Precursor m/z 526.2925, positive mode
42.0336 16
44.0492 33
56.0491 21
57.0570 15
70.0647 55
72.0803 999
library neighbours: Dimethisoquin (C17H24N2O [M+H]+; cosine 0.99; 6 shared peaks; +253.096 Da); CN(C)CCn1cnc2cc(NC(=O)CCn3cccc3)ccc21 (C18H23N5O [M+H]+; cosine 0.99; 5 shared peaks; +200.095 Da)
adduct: [M+H]+
formula: C30H35N7O2
precursor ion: C30H36N7O2+
smiles: C=CC(=O)Nc1cc(Nc2nccc(-c3cn(C4CC4)c4ccccc34)n2)c(OC)cc1N(C)CCN(C)C
name: Almonertinib
instrument: Orbitrap ID-X
collision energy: NCE 60
